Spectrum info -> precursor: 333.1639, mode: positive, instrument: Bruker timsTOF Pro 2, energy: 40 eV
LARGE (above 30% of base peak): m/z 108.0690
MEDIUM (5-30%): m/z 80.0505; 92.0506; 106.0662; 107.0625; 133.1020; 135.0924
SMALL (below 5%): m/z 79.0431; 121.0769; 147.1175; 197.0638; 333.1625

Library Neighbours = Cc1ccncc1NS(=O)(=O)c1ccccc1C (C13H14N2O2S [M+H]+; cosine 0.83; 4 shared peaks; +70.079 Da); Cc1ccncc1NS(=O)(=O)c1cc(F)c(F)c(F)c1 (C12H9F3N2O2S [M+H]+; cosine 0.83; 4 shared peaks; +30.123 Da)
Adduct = [M+H]+
Formula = C18H24N2O2S
Fragments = 108.0690 C6H8N2+, 92.0506 C6H6N+, 80.0505 C5H6N+
Smiles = CC(C)(C)c1ccc(S(=O)(=O)CCNCc2ccncc2)cc1
